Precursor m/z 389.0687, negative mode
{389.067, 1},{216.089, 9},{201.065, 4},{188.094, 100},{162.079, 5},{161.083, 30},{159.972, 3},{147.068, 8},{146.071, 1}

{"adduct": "[M-H]-", "neutral_mass": "390.0763", "formula": "C17H16Cl2N6O", "precursor_ion": "C17H15Cl2N6O-", "smiles": "c1(N2CCC(Nc3cc(CC)nc4ncnn34)C2=O)ccc(Cl)c(Cl)c1", "name": "1-(3,4-dichlorophenyl)-3-({5-ethyl-[1,2,4]triazolo[1,5-a]pyrimidin-7-yl}amino)pyrrolidin-2-one", "instrument": "Bruker timsTOF Pro 2", "collision_energy": "40 eV", "ccs": "197.6"}
